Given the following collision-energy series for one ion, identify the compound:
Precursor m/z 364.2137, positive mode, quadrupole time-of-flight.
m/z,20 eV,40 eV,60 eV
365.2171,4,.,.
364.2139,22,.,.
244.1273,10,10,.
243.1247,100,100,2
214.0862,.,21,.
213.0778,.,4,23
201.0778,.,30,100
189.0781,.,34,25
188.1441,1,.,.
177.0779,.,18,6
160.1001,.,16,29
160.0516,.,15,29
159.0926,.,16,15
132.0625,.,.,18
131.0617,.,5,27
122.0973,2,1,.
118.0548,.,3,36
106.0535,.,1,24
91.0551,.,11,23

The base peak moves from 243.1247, C13H15N4O+, at the lowest energy to 201.0778, C10H9N4O+, at the highest.
Adduct	[M+H]+
Fragments	243.1247 C13H15N4O+; 214.0862 C11H10N4O+; 213.0778 C11H9N4O+; 201.0778 C10H9N4O+; 189.0781 C9H9N4O+; 177.0779 C8H9N4O+; 160.1001 C10H12N2+; 160.0516 C8H6N3O+
Formula	C21H25N5O
Smiles	c1ccc(-c2nc(C)no2)c(NCC(C2CC2)N(C)Cc2ccccc2)n1
